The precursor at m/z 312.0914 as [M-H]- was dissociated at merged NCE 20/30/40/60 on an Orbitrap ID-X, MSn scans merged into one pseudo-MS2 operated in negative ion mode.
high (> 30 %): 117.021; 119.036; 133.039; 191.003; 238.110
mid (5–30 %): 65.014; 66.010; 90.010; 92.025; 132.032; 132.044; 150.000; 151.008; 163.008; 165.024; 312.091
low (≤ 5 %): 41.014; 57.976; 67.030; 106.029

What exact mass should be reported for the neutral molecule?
313.0997
Neutral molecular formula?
C15H15N5OS
Functional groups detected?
amide; thioether; benzene ring; imidazole; pyrimidine
Output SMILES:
Cc1cccc(C)c1NC(=O)CSc1ncnc2nc[nH]c12
